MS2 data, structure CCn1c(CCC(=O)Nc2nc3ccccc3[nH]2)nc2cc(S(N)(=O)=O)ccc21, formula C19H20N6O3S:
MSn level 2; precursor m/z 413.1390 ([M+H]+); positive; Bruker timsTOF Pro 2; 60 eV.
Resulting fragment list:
strong (>30%): 280.075 238.065 210.033 158.084
medium (5-30%): 252.081 252.044 240.061 224.049 200.095 172.101 171.092 157.076 144.069 134.071
weak (<5%): 146.072 143.061
CCS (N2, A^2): 205.2
